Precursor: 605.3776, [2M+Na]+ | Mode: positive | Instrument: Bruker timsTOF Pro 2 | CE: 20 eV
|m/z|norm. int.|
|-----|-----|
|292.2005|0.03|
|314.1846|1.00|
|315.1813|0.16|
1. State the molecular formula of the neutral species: C16H25N3O2
2. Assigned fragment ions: 314.1846 C16H25N3NaO2+
